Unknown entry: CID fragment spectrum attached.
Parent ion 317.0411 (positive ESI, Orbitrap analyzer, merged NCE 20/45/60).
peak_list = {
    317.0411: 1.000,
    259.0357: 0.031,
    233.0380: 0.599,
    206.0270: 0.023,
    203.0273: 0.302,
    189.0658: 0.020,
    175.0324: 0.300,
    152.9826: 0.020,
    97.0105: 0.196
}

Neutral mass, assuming [M+H]+: 317.0411 - 1.0073 = 316.0338 Da.
Of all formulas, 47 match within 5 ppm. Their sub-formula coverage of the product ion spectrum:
C15H12N2O2S2 -0.6 ppm, 100%
C9H11F3N2O5S -0.8 ppm, 99%
C8H15ClFN4O2PS +3.9 ppm, 99%
C12H13FN2O3S2 -4.2 ppm, 98%
Most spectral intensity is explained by C15H12N2O2S2; it sits at -0.6 ppm with RDBE 11.
Observed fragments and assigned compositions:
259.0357 C13H11N2S2+, loss of C2H2O2
233.0380 C11H9N2O2S+, loss of C4H4S
203.0273 C10H7N2OS+, loss of C5H6OS
175.0324 C9H7N2S+, loss of C6H6O2S
97.0105 C5H5S+, loss of C10H8N2O2S
The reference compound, c1cc(Cc2csc(Nc3ccc4c(c3)OCO4)n2)cs1, has the formula C15H12N2O2S2.
